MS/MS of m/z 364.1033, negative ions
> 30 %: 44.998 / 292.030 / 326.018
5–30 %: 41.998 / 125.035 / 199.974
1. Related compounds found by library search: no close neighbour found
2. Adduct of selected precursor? [M+Cl]-
3. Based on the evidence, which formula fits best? C18H17F2N3O
4. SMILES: CC(C)n1nc(CNC(=O)c2ccc(F)c(F)c2)c2ccccc21
5. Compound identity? 3,4-DIFLUORO-N-{[1-(PROPAN-2-YL)-1H-INDAZOL-3-YL]METHYL}BENZAMIDE
6. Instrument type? Orbitrap ID-X
7. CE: NCE 15/20/60 merged
